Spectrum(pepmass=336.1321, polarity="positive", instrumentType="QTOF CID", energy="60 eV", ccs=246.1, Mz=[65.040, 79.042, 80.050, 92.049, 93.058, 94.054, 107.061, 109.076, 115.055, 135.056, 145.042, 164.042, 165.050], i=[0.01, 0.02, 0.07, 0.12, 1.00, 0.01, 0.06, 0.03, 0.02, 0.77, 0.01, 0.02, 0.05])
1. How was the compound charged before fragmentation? [M+H]+
2. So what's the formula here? C17H16F3N3O
3. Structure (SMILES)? O=C(NCc1cccnc1)NC1(C(F)(F)F)CCc2ccccc21
